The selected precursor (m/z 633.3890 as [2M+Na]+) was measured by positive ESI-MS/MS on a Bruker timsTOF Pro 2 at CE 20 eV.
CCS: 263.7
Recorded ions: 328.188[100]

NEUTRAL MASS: 305.1991
FORMULA: C18H27NO3
PRECURSOR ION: C36H54N2NaO6+
